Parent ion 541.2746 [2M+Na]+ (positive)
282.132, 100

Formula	C12H21NO5
Fragments	282.132 C12H21NNaO5+
Instrument	Bruker timsTOF Pro 2
Collision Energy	20 eV
Ccs	223.4
